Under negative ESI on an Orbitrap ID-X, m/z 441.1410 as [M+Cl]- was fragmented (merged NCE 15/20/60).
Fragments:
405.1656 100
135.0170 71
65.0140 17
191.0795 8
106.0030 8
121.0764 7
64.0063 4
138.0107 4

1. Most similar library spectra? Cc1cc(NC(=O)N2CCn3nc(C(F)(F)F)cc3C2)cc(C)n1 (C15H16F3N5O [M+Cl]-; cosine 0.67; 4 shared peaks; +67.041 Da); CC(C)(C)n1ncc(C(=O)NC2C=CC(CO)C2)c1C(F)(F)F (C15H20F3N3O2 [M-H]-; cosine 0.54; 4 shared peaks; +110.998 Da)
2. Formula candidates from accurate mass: C18H25F3N2O5 (+0.1 ppm), C12H26F3N6O4P (+2.6 ppm), C19H21F3N6O (-3.2 ppm), C18H29Cl2FN4O (+3.3 ppm), C12H30N4O9S (-4.3 ppm); 70 CHNOPSFCl formulas within 5 ppm
3. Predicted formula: C19H21F3N6O
4. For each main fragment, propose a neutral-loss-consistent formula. 405.1656 C19H20F3N6O-, 191.0795 C8H10F3N2-, 135.0170 C4H2F3N2-, 121.0764 C7H9N2-
5. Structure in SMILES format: Cc1cc(C)n(-c2ccc(NC(=O)c3cnn(C(C)(C)C)c3C(F)(F)F)cn2)n1
